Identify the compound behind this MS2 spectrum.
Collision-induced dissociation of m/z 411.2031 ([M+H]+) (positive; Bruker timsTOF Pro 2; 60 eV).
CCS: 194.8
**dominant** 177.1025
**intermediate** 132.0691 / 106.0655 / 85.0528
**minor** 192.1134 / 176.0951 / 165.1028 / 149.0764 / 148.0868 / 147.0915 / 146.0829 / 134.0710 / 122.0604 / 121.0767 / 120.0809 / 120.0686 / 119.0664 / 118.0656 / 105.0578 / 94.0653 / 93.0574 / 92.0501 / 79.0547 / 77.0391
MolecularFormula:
C22H26N4O4
Structure, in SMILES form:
n1cc(CNC(=O)COc2cccc(N3CCCC3=O)c2)ccc1N1CCOCC1
